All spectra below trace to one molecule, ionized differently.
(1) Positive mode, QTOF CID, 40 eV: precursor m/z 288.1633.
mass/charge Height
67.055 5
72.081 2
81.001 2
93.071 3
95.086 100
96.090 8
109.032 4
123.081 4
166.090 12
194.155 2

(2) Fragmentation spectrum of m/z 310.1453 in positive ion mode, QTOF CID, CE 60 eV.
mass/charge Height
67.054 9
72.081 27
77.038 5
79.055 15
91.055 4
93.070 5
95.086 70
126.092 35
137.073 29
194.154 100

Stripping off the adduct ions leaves 287.1560 from 288.1633 as [M+H]+, 287.1561 from 310.1453 as [M+Na]+.
{"formula": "C14H25NO3S", "fragments": "from the [M+H]+ precursor, 166.090 C6H16NO2S+, 123.081 C8H11O+, 109.032 C3H9O2S+, 95.086 C7H11+, 67.055 C5H7+", "smiles": "CCS(=O)(=O)CC(C)N(C)C(=O)C1CC2CCC1C2"}
